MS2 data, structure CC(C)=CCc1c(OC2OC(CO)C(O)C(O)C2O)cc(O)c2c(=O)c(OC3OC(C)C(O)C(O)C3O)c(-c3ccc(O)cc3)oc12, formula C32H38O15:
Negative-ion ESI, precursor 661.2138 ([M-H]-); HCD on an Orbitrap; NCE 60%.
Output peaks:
  133.0288 [39]
  149.0602 [34]
  173.0599 [54]
  217.0497 [439]
  268.0370 [33]
  295.0966 [50]
  296.0316 [46]
  298.0475 [239]
  323.0916 [337]
  330.0371 [66]
  351.0863 [768]
  353.1022 [999]
